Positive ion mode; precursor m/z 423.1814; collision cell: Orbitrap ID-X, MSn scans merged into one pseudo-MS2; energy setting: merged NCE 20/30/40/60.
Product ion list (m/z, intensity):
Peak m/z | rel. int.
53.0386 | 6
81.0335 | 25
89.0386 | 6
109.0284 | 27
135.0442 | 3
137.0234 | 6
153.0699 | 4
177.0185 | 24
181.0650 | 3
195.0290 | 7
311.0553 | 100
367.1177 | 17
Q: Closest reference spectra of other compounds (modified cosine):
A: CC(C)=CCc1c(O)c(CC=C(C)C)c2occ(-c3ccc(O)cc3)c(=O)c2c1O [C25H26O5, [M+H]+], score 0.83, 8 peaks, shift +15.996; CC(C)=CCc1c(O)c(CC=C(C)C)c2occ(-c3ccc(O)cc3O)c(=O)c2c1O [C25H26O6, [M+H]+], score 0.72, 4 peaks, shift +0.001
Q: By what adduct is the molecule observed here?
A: [M+H]+
Q: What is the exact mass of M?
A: 422.1729
Q: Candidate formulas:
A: C15H27FN6O5S (-1.5 ppm), C16H28F2N6OS2 (+1.7 ppm), C25H26O6 (+2.8 ppm), C13H33Cl2N6O3P (+2.9 ppm), C17H27F5O6 (+3.2 ppm); 84 CHNOPSFCl formulas within 5 ppm
Q: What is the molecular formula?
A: C25H26O6
Q: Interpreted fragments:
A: 311.0553 C17H11O6+; 109.0284 C6H5O2+; 81.0335 C5H5O+
Q: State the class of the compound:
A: Phenylpropanoids and polyketides > Isoflavonoids > Isoflavans
Q: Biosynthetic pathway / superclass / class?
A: Shikimates and Phenylpropanoids; Isoflavonoids
Q: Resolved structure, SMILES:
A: CC(C)=CCc1c(O)c(CC=C(C)C)c2occ(-c3ccc(O)c(O)c3)c(=O)c2c1O
Q: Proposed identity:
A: 6,8-Diprenylorobol
Q: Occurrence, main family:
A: Fabaceae
